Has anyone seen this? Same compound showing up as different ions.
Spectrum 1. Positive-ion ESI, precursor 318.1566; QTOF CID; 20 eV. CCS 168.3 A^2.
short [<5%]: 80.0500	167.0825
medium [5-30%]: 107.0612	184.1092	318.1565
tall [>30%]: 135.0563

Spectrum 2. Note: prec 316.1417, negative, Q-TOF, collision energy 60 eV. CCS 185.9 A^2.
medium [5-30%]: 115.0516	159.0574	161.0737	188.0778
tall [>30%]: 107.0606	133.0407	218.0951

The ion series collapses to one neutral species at 317.1493 from 318.1566 as [M+H]+, 317.1490 from 316.1417 as [M-H]-.
Q: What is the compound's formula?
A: C15H19N5O3
Q: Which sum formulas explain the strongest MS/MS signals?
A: from the [M+H]+ precursor, 184.1092 C8H14N3O2+, 135.0563 C7H7N2O+, 107.0612 C6H7N2+
Q: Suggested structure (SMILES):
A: Cn1cc(OC2COCC2NC(=O)c2c[nH]nc2C2CC2)cn1
